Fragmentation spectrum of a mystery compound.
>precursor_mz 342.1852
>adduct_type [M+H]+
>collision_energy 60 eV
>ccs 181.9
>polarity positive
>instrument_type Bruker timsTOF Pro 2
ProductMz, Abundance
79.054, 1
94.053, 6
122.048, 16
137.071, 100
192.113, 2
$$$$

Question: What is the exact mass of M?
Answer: 341.1773
Question: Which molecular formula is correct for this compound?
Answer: C16H27N3O3S
Question: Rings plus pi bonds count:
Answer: 5
Question: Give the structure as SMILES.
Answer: CC(C)c1cc(C(=O)N(C)C2CCS(=O)(=O)C2)nn1C(C)(C)C
